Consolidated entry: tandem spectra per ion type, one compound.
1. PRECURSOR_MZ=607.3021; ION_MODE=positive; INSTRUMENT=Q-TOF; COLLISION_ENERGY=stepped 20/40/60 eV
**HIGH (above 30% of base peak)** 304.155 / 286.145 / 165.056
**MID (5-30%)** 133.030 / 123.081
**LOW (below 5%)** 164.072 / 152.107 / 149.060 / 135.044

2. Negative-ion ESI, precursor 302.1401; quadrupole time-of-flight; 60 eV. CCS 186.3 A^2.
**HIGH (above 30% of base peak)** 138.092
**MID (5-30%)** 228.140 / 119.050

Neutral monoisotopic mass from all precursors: 303.1474 from 607.3021 as [2M+H]+; 303.1474 from 302.1401 as [M-H]-.
1. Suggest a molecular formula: C17H21NO4
2. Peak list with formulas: from the [2M+H]+ precursor, 304.155 C17H22NO4+; 286.145 C17H20NO3+; 165.056 C9H9O3+; 133.030 C8H5O2+; 123.081 C8H11O+
3. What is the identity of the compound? 5-[({bicyclo[4.1.0]heptan-7-yl}formamido)methyl]-2-methoxybenzoic acid
4. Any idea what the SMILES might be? COc1ccc(CNC(=O)C2C3CCCCC32)cc1C(=O)O
